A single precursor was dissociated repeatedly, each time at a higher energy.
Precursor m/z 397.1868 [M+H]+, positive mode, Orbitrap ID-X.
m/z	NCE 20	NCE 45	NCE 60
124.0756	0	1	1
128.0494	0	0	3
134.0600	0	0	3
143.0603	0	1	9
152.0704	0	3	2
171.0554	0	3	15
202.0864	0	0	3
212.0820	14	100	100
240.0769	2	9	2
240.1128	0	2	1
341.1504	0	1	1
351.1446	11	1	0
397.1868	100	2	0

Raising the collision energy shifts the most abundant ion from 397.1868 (C21H25N4O4+) to 212.0820 (C12H10N3O+).
1. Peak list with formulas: 351.1446 C19H19N4O3+; 212.0820 C12H10N3O+; 171.0554 C10H7N2O+
2. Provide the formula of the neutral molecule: C21H24N4O4
3. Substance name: ETHYL 1-{2-[6-(5-METHYL-1,3,4-OXADIAZOL-2-YL)-1H-INDOL-1-YL]ACETYL}PIPERIDINE-3-CARBOXYLATE
4. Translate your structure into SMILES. CCOC(=O)C1CCCN(C(=O)Cn2ccc3ccc(-c4nnc(C)o4)cc32)C1
